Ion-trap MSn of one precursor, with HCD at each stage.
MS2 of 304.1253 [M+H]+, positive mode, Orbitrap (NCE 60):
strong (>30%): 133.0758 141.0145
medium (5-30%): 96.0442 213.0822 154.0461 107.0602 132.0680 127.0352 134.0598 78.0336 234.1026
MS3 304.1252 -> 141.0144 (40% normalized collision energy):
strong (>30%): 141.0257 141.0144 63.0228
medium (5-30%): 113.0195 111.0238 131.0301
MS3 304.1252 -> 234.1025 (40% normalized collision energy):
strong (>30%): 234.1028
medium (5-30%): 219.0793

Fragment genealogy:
C16H16F2N3O+ -(C9H13N3)-> C7H3F2O+
C16H16F2N3O+ -(CH4F2O)-> C15H12N3+
Formula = C16H15F2N3O
Smiles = CN(C(=O)c1c(F)cccc1F)C1CN(c2ccccn2)C1
